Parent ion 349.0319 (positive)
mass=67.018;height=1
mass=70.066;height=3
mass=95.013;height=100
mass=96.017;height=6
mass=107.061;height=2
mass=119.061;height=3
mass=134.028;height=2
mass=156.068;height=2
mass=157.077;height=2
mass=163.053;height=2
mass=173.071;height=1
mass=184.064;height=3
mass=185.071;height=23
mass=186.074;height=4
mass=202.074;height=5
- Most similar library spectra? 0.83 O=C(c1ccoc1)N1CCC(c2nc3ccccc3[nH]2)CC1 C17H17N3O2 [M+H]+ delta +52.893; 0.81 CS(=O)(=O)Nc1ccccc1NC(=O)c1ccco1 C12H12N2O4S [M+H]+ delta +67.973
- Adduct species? [M+H]+
- Mass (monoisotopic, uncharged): 348.0238
- Candidate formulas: C15H12N2O4S2 (+2.2 ppm), C12H10F6O3S (-2.5 ppm), C13H14FO6PS (+3.9 ppm), C8H15ClFN4O4PS (+6.3 ppm); 141 CHNOPSFCl formulas within 10 ppm
- Provide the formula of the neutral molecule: C15H12N2O4S2
- Peak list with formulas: 202.074 C11H10N2O2+, 185.071 C11H9N2O+, 95.013 C5H3O2+
- Unsaturation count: 11
- Inferred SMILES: O=C(Nc1ccccc1NS(=O)(=O)c1cccs1)c1ccoc1
- MS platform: Bruker timsTOF Pro 2
- Energy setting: 40 eV
- Collision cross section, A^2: 170.3
